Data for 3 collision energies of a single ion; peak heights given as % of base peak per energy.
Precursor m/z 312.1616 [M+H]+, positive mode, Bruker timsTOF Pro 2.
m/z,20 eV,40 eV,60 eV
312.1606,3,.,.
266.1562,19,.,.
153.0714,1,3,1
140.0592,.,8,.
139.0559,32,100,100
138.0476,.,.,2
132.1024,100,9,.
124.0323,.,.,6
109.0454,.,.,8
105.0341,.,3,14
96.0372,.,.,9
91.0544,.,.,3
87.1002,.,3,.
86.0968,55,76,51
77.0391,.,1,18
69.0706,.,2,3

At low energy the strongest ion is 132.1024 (C6H14NO2+), but at high energy 139.0559 (C8H8FO+) outgrows it.
Fragments	266.1562 C15H21FNO2+, 139.0559 C8H8FO+, 132.1024 C6H14NO2+, 86.0968 C5H12N+, 77.0391 C6H5+
Formula	C16H22FNO4
Smiles	COc1ccc(CCC(=O)NC(C)(C(=O)O)C(C)C)cc1F
Name	2-[3-(3-fluoro-4-methoxyphenyl)propanamido]-2,3-dimethylbutanoic acid
